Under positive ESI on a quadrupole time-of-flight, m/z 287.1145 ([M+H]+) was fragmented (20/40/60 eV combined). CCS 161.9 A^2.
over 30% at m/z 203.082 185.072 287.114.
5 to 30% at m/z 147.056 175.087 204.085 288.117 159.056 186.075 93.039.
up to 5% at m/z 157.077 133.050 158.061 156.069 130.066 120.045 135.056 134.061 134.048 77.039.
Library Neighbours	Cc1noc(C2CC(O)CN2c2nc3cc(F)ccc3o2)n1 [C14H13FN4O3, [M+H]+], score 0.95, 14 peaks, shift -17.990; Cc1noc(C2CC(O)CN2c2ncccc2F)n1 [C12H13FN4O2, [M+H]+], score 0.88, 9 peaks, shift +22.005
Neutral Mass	286.1066
Formula	C14H14N4O3
Precursor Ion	C14H15N4O3+
Smiles	Cc1noc(C2CC(O)CN2c2nc3ccccc3o2)n1
Name	(3R,5R)-1-(1,3-benzoxazol-2-yl)-5-(3-methyl-1,2,4-oxadiazol-5-yl)pyrrolidin-3-ol
